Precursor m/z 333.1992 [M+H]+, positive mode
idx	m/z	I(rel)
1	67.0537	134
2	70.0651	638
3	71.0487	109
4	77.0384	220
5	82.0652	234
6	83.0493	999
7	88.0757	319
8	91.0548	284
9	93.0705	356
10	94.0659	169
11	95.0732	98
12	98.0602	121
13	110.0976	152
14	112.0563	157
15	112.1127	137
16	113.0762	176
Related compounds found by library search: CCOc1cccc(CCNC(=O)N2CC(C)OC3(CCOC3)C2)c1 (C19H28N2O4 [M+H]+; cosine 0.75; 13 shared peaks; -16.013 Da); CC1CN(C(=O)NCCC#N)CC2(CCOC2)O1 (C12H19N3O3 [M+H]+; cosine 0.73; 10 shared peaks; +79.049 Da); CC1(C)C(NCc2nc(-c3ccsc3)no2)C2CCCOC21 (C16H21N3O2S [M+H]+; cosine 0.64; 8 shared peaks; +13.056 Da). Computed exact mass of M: 332.1911. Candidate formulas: C11H24N8O4 (-0.4 ppm), C16H26F2N2O3 (+2.3 ppm), C21H29ClO (+3.7 ppm); 29 CHNOPSFCl formulas within 10 ppm. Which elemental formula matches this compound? C16H26F2N2O3. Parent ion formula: C16H27F2N2O3+. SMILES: CC1CN(C(=O)NCC2CCC(F)(F)CC2)CC2(CCOC2)O1. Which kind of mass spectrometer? Bruker timsTOF Pro 2. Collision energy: 60 eV. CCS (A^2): 179.6.
